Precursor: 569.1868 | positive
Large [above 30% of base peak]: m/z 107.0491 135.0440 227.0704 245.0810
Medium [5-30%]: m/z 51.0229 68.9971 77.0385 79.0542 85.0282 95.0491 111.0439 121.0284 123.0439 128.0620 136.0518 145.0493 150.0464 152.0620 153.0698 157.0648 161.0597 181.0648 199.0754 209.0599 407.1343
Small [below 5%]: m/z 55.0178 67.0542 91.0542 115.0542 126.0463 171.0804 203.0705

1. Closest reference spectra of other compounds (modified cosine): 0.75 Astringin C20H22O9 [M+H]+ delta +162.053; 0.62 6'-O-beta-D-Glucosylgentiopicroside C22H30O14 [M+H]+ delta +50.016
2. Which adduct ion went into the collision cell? [M+H]+
3. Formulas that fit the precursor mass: C17H34F2N6O9S2 (-0.3 ppm), C26H32O14 (+0.6 ppm), C21H35ClFN6O5PS (-0.8 ppm); 339 CHNOPSFCl formulas within 5 ppm
4. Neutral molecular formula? C26H32O14
5. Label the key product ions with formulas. 245.0810 C14H13O4+; 227.0704 C14H11O3+; 107.0491 C7H7O+
6. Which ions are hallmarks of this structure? 77.0385 = phenyl
7. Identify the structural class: Phenylpropanoids and polyketides > Stilbenes > Stilbene glycosides
8. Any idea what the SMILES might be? OCC1OC(Oc2cc(O)cc(C=Cc3ccc(OC4OC(CO)C(O)C(O)C4O)cc3O)c2)C(O)C(O)C1O
9. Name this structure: Mulberroside A
10. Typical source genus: Morus
11. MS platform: Orbitrap ID-X, MSn scans merged into one pseudo-MS2
12. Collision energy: NCE 15/20/40/60 merged
